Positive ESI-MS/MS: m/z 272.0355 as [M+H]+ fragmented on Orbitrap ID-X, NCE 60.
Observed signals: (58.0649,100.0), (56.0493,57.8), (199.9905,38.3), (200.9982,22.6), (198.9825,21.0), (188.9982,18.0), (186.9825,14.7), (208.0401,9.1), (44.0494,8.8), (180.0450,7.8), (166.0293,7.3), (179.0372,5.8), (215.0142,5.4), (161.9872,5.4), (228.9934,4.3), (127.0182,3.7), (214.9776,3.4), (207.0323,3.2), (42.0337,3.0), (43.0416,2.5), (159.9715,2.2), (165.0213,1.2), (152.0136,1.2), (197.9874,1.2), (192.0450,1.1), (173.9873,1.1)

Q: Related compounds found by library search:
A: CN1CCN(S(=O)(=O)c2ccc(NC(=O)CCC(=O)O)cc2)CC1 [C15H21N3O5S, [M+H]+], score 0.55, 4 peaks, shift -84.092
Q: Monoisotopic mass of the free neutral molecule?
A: 271.0279
Q: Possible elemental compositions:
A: C14H6FNO4 (+0.5 ppm), C7H14NO6PS (+1.0 ppm), C11H11Cl2N3O (+1.1 ppm), C9H9F4NO2S (-2.9 ppm), C9H16Cl2NO2P (-5.0 ppm); 18 CHNOPSFCl formulas within 5 ppm
Q: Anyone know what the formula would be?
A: C11H11Cl2N3O
Q: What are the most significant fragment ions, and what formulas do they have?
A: 200.9982 C8H7Cl2N2+, 198.9825 C8H5Cl2N2+, 188.9982 C7H7Cl2N2+, 186.9825 C7H5Cl2N2+, 180.0450 C9H9ClN2+, 58.0649 C3H8N+, 56.0493 C3H6N+, 44.0494 C2H6N+
Q: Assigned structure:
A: O=C1Nc2cc(Cl)c(Cl)cc2N2CCNCC12
Q: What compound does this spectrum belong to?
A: (Rac)-WAY-161503
